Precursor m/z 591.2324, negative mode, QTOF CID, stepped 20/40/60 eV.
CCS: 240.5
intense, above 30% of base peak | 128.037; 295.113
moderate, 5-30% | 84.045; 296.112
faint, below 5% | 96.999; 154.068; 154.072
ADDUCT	[2M-H]-
FORMULA	C14H20N2O3S
SMILES	CC(C)(C)c1csc(CCNC(=O)C2CC2C(=O)O)n1
